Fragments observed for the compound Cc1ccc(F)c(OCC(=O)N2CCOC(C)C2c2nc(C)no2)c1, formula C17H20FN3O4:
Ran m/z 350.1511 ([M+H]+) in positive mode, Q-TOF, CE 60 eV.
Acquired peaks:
strong (over 30%): 84.045 [C4H6NO+] / 91.055 / 109.046 [C7H6F+]
medium (5 to 30%): 83.030 [C5H4F+] / 99.069 [C5H9NO+] / 100.076 [C5H10NO+] / 111.061 [C7H8F+] / 112.077 [C6H10NO+]
